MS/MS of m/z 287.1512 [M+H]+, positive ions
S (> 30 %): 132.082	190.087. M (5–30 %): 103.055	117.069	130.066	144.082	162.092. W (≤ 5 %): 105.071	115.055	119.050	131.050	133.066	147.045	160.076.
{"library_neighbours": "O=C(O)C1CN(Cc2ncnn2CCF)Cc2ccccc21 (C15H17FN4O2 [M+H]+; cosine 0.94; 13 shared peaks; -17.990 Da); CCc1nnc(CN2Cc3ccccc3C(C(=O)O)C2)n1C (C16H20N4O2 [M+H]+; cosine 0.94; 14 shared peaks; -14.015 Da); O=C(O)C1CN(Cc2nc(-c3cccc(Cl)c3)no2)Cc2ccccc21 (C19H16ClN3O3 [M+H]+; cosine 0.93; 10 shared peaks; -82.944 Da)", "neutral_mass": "286.1430", "candidate_formulas": "C14H23ClN2O2 (-3.1 ppm), C15H18N4O2 (+3.3 ppm), C10H19ClN8 (+6.3 ppm), C10H18F4N4O (+7.9 ppm); 22 CHNOPSFCl formulas within 10 ppm", "formula": "C15H18N4O2", "smiles": "CCn1ncnc1CN1Cc2ccccc2C(C(=O)O)C1", "instrument": "Bruker timsTOF Pro 2", "collision_energy": "40 eV", "ccs": "163.0"}
